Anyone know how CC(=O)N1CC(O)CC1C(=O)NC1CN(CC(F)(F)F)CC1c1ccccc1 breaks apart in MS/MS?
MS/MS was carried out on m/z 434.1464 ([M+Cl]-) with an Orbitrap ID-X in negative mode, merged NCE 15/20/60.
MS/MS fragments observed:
**30-100%** 129.0663; 398.1695; 434.1461
**5-30%** 111.0559
**0-5%** 398.1098
